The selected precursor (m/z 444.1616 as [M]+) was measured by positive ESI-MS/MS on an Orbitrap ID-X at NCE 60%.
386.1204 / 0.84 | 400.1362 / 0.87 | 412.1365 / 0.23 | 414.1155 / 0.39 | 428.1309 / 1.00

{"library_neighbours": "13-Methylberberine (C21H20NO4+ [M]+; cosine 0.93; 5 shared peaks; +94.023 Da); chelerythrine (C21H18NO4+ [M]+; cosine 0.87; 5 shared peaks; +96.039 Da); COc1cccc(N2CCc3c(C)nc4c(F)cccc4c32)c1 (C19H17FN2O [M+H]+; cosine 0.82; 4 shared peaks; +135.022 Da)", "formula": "C27H23FNO4+", "groups": "methoxy, benzene ring, pyridine, aryl fluoride", "smiles": "COc1ccc2c(Cc3ccccc3F)c3[n+](cc2c1OC)CCc1cc2c(cc1-3)OCO2"}
